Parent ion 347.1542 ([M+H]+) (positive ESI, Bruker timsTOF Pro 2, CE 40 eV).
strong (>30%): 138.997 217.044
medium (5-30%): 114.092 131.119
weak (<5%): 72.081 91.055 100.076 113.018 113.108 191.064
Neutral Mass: 346.1463
Precursor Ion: C17H23N4O2S+
Fragments: 217.044 C11H9N2OS+, 138.997 C5H3N2OS+, 131.119 C6H15N2O+, 114.092 C6H12NO+
Diagnostic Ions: 91.055 = benzyl/tropylium
Formula: C17H22N4O2S
Rdbe: 9
Groups: amide, urea, benzene ring, thiazole
Smiles: CNC(=O)C(C)(C)CNC(=O)Nc1nc(Cc2ccccc2)cs1
Name: 3-{[(4-benzyl-1,3-thiazol-2-yl)carbamoyl]amino}-N,2,2-trimethylpropanamide
